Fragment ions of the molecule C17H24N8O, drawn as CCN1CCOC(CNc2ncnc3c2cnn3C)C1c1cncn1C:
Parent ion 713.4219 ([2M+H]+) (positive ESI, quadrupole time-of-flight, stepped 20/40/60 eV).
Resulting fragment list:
(125.072,19) "C6H9N2O+"; (126.092,17) "C7H12NO+"; (137.070,7) "C7H9N2O+"; (196.146,46) "C10H18N3O+"; (208.146,13) "C11H18N3O+"; (286.144,16) "C13H16N7O+"; (299.158,5); (357.215,100) "C17H25N8O+"
Ion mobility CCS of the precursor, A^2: 255.3
